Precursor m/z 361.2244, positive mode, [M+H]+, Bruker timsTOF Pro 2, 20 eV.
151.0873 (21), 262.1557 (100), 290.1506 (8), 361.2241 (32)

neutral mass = 360.2161
formula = C19H28N4O3
precursor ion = C19H29N4O3+
fragments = 290.1506 C15H20N3O3+, 262.1557 C14H20N3O2+, 151.0873 C8H11N2O+
smiles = CC(C)c1cc(C(=O)N2C(C(=O)N3CCCC3)CC3OCCC32)n(C)n1
